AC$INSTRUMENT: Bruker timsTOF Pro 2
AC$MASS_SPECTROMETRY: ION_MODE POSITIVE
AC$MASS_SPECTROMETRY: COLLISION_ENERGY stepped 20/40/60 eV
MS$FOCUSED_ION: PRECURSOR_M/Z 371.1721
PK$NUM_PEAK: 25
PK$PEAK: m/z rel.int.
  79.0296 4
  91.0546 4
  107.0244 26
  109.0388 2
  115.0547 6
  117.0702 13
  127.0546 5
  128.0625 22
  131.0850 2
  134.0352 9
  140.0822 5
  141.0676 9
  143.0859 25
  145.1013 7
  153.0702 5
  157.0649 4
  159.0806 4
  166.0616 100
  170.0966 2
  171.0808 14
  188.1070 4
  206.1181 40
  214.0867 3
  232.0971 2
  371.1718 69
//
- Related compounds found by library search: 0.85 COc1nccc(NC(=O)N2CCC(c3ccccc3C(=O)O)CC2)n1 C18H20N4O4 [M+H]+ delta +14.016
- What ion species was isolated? [M+H]+
- Which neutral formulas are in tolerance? C12H28ClN6O3P (-0.2 ppm), C19H22N4O4 (+1.9 ppm), C14H31ClN4OS2 (+5.5 ppm), C9H23ClF4N8O (+7.8 ppm); 77 CHNOPSFCl formulas within 10 ppm
- Proposed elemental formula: C19H22N4O4
- Write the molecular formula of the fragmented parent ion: C19H23N4O4+
- Which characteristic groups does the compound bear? carboxylic acid, methoxy, urea, benzene ring, piperidine, pyrimidine
- Output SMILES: COCc1cc(NC(=O)N2CCC(c3ccccc3C(=O)O)CC2)ncn1
